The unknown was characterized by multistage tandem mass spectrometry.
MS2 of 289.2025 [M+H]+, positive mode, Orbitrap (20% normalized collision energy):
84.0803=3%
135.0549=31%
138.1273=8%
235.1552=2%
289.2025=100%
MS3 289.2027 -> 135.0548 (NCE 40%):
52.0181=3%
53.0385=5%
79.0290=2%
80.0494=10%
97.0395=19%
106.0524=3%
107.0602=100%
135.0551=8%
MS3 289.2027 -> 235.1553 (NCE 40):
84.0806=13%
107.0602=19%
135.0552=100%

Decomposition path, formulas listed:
C16H25N4O+ -(C9H18N2)-> C7H7N2O+
C16H25N4O+ -(C4H6)-> C12H19N4O+
Formula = C16H24N4O
Smiles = C(=O)(CCc1cnccn1)NC1CCN(CC2CC2)CC1
